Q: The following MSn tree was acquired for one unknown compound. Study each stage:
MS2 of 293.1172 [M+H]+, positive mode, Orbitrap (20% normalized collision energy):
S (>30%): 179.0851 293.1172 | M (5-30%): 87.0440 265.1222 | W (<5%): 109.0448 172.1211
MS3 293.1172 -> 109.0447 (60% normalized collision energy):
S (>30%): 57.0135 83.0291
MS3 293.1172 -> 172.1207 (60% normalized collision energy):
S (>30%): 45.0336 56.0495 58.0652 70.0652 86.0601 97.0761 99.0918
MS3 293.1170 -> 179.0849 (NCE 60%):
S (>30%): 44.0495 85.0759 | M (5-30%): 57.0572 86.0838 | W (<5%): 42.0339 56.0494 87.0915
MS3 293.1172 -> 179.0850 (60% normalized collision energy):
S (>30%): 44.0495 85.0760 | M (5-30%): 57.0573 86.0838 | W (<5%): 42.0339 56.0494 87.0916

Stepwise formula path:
C11H21N2O5S+ -(C3H5O3S)-> C8H16N2O2+
C11H21N2O5S+ -(C5H6O3)-> C6H15N2O2S+
C11H21N2O5S+ -(C5H6O3)-> C6H15N2O2S+
Suggest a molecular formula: C11H20N2O5S. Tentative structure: CCS(=O)(=O)N1CCN(C(=O)C2COCCO2)CC1.
